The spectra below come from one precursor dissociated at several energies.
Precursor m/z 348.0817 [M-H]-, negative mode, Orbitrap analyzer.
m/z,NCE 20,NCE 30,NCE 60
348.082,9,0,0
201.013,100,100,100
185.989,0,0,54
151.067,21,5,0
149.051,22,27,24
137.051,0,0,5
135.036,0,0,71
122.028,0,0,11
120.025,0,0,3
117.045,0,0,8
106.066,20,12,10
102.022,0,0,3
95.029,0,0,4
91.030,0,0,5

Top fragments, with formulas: 135.036 C7H4FN2-, 106.066 C7H8N-. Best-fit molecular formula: C16H16FN3O3S. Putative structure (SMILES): Cc1ccccc1NC(=O)CN1c2cc(F)ccc2N(C)S1(=O)=O.
